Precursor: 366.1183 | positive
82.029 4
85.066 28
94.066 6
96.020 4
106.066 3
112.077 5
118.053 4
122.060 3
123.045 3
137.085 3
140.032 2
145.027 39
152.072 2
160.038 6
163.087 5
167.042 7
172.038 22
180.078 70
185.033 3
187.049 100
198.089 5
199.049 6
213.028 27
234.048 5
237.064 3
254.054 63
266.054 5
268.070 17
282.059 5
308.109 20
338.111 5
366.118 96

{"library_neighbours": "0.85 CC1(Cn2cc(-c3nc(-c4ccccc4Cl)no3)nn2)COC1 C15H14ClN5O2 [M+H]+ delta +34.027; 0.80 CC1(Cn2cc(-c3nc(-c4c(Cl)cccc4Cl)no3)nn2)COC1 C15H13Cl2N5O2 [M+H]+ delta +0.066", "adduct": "[M+H]+", "candidate_formulas": "C13H16ClN9O2 (-1.4 ppm), C11H20N5O7P (+2.7 ppm), C16H14F3N5O2 (+2.9 ppm), C16H17F2N5OS (-3.2 ppm), C10H24FN3O6S2 (+5.4 ppm); 102 CHNOPSFCl formulas within 10 ppm", "formula": "C16H14F3N5O2", "fragments": "308.109 C14H13F3N5+, 282.059 C11H7F3N5O+, 213.028 C9H4F3N2O+, 187.049 C8H6F3N2+, 185.033 C8H4F3N2+, 145.027 C7H4F3+, 85.066 C5H9O+", "smiles": "n1nn(CC2(C)COC2)cc1-c1nc(-c2cccc(C(F)(F)F)c2)no1", "name": "5-{1-[(3-methyloxetan-3-yl)methyl]-1H-1,2,3-triazol-4-yl}-3-[3-(trifluoromethyl)phenyl]-1,2,4-oxadiazole", "instrument": "Bruker timsTOF Pro 2", "collision_energy": "stepped 20/40/60 eV", "ccs": "190.5"}
